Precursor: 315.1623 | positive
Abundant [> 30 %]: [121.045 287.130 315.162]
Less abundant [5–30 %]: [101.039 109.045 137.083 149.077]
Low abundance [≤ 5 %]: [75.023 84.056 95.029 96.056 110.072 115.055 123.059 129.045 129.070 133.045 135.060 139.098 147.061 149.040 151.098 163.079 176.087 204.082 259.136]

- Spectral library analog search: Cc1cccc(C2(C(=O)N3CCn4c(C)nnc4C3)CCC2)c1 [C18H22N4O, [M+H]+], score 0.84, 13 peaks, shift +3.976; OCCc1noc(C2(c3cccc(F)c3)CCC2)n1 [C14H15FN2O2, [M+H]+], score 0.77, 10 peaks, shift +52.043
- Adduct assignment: [M+H]+
- Anyone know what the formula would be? C17H19FN4O
- Assign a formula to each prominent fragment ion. 287.130 C15H16FN4O+, 149.077 C10H10F+, 137.083 C6H9N4+, 121.045 C8H6F+, 101.039 C8H5+
- Present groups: amide; benzene ring; aryl fluoride
- Identify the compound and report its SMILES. Cc1nnc2n1CCN(C(=O)C1(c3ccc(F)cc3)CCC1)C2
- MS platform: Bruker timsTOF Pro 2
- Energy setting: 20/40/60 eV combined
- Collision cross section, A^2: 168.7
